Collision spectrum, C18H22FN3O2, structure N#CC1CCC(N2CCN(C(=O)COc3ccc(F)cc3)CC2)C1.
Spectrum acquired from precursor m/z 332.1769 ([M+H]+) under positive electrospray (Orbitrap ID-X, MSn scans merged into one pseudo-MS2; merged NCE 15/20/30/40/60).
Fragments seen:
44.0496 8 C2H6N+
68.0495 8 C4H6N+
70.0651 8 C4H8N+
97.0450 12 C6H6F+
123.0920 12 C7H11N2+
125.0400 10 C7H6FO+
289.1347 7 C16H18FN2O2+
332.1766 100 C18H23FN3O2+
